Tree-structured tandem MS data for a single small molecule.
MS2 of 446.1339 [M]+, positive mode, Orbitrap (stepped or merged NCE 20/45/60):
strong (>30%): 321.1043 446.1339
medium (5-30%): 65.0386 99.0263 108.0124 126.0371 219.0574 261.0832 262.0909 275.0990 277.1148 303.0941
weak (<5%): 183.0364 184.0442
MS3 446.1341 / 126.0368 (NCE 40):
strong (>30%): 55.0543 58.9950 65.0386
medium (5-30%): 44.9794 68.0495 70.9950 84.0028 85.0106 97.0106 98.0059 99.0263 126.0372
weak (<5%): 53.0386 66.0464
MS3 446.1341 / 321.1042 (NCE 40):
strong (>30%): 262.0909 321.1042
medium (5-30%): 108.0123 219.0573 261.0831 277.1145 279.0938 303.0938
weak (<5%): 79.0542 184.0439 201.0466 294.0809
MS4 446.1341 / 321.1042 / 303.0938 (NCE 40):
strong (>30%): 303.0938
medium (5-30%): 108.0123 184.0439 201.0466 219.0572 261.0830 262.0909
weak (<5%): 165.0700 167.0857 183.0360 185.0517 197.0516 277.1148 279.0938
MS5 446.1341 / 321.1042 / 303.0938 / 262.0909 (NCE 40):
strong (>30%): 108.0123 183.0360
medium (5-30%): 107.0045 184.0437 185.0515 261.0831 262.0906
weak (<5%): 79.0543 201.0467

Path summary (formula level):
C26H25NO2PS+, minus C20H17O2P gives C6H8NS+
C26H25NO2PS+, minus C6H7NS gives C20H18O2P+, minus H2O gives C20H16OP+, minus C2HO gives C18H15P+
Formula	C26H25NO2PS+
Smiles	Cc1ncsc1CCOC(=O)C[P+](c1ccccc1)(c1ccccc1)c1ccccc1
